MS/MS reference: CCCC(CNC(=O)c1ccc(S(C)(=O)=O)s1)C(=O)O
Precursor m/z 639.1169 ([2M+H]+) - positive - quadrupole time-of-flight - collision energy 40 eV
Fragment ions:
#m/z,intensità
302.0520,100
97.0655,27
205.9937,6
CCS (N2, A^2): 232.6
